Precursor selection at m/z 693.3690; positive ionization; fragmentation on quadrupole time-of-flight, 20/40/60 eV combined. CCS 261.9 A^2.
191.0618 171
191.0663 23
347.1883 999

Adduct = [2M+H]+
Formula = C18H23FN4O2
Groups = amide, lactam, benzene ring, imidazole, aryl fluoride
Name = rac-N-[(3R,5R)-5-tert-butyl-2-oxopyrrolidin-3-yl]-3-(4-fluoro-1H-1,3-benzodiazol-2-yl)propanamide
Smiles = C1C(NC(=O)CCc2nc3c(F)cccc3[nH]2)C(=O)NC1C(C)(C)C
